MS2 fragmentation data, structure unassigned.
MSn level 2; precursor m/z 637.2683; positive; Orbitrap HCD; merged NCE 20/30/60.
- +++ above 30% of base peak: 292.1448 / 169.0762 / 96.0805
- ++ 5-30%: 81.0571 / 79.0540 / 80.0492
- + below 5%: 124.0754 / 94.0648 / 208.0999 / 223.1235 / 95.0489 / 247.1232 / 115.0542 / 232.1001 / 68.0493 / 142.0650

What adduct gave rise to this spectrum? [M+H]+. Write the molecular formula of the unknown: C32H35F3N8OS. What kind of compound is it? N-alkylindoles. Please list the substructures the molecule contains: tertiary amine; aniline nitrogen; nitrile; benzene ring; indole; piperidine; thiophene. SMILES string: CNc1nc(NC2CCN(Cc3ccc4c(cc(C#N)n4CC45CC(NC=O)(C4)C5)c3C)CC2)c2cc(CC(F)(F)F)sc2n1.
